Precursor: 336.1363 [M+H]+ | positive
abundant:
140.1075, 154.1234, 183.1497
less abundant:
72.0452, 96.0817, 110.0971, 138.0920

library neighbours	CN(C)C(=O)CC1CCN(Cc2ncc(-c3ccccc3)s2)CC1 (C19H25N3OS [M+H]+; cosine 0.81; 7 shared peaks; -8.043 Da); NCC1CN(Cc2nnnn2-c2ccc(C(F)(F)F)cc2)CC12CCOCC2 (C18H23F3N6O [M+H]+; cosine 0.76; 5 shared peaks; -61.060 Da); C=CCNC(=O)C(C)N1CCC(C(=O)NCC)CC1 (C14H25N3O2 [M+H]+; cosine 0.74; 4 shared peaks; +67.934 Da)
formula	C14H20F3N3OS
fragments	183.1497 C10H19N2O+; 154.1234 C9H16NO+; 140.1075 C8H14NO+; 138.0920 C8H12NO+; 110.0971 C7H12N+
smiles	CN(C)C(=O)CC1CCN(Cc2ncc(C(F)(F)F)s2)CC1
name	N,N-dimethyl-2-(1-{[5-(trifluoromethyl)-1,3-thiazol-2-yl]methyl}piperidin-4-yl)acetamide
instrument	Bruker timsTOF Pro 2
collision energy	40 eV
ccs	173.1
